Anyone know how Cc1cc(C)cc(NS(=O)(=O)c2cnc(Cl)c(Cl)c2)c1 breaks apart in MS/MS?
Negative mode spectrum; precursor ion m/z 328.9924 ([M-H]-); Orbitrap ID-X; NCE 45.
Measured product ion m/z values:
strong (>30%): 328.9917 265.0294 161.9511 120.0812
medium (5-30%): 229.0528 193.0762 125.9745 119.0734
